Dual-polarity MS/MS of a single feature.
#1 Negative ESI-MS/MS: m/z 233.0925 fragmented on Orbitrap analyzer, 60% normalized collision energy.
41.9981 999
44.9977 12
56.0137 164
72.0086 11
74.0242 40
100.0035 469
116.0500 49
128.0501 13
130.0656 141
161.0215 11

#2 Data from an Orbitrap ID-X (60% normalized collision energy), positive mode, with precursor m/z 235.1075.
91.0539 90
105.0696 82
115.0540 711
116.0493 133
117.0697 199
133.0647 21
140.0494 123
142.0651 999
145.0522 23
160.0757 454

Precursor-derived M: 234.0998 from 233.0925 as [M-H]-, 234.1002 from 235.1075 as [M+H]+.
Question: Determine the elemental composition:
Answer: C12H14N2O3
Question: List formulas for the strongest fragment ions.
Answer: from the [M+H]+ precursor, 160.0757 C10H10NO+, 142.0651 C10H8N+, 117.0697 C9H9+, 116.0493 C8H6N+, 115.0540 C9H7+
Question: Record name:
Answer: 2-[(1,2,3,4-tetrahydroisoquinoline-2-carbonyl)amino]acetic acid
Question: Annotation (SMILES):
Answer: O=C(O)CNC(=O)N1CCc2ccccc2C1
